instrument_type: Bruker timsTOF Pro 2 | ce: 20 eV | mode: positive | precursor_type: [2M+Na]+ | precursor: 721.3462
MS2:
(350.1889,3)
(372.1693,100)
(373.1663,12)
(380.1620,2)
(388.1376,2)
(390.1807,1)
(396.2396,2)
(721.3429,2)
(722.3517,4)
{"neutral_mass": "349.1790", "formula": "C21H23N3O2", "precursor_ion": "C42H46N6NaO4+"}
